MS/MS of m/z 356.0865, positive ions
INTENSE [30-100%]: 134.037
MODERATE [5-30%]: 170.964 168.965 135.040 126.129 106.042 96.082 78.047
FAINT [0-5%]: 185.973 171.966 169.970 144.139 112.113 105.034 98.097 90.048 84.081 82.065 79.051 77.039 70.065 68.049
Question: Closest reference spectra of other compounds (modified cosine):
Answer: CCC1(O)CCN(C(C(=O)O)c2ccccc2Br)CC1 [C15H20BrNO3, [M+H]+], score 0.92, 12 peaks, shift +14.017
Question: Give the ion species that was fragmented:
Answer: [M+H]+
Question: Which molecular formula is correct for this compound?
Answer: C16H22BrNO3
Question: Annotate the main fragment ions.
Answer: 168.965 C7H6Br+, 134.037 C8H6O2+, 126.129 C8H16N+, 106.042 C7H6O+, 96.082 C6H10N+, 78.047 C6H6+, 77.039 C6H5+
Question: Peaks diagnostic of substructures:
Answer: 77.039 = phenyl
Question: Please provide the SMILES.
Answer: CCCC1(CO)CCN(C(C(=O)O)c2ccccc2Br)C1
Question: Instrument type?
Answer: Bruker timsTOF Pro 2
Question: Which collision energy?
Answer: 60 eV
Question: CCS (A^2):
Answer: 170.9
